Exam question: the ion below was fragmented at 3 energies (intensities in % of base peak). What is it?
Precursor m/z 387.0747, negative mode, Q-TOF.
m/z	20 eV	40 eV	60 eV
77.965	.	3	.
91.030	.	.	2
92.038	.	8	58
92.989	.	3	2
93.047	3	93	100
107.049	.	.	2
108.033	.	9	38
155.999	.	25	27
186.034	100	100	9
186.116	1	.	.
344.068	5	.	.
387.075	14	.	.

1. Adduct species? [M-H]-
2. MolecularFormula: C15H15F3N4O3S
3. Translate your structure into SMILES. CNS(=O)(=O)c1ccc(NC(=O)NCc2cccc(C(F)(F)F)c2)nc1
